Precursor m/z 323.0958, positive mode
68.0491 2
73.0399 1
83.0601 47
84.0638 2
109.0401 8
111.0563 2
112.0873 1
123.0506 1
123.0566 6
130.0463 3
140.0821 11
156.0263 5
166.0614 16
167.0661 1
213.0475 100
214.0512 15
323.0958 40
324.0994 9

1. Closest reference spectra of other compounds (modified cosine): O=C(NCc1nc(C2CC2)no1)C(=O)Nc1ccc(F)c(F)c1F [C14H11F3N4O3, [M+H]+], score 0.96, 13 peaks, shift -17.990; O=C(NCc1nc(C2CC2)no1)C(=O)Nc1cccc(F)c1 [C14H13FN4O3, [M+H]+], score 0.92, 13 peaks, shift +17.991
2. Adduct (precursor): [M+H]+
3. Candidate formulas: C15H16FN2O3P (+0.8 ppm), C14H12F2N4O3 (+2.4 ppm), C15H21Cl2FO2 (-5.4 ppm); 70 CHNOPSFCl formulas within 10 ppm
4. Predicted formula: C14H12F2N4O3
5. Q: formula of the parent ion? C14H13F2N4O3+
6. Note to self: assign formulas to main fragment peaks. 213.0475 C9H7F2N2O2+, 166.0614 C7H8N3O2+, 83.0601 C4H7N2+
7. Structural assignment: O=C(NCc1nc(C2CC2)no1)C(=O)Nc1cc(F)cc(F)c1
8. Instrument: Bruker timsTOF Pro 2
9. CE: 20 eV
10. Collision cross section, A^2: 178.4
